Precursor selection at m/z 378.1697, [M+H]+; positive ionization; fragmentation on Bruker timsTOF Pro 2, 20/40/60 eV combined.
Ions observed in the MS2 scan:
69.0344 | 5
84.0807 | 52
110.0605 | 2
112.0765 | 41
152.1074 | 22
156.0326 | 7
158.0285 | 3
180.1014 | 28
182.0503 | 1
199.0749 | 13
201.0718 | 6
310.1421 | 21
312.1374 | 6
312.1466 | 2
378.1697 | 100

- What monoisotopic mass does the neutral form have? 377.1619
- Precursor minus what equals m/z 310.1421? C4H4O
- So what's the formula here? C18H24ClN5O2
- Which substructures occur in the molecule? amide; aniline nitrogen; piperidine; piperazine; pyrimidine; aryl chloride
- Inferred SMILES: O=C(C1CCCN(C(=O)C2CC2)C1)N1CCN(c2ncncc2Cl)CC1
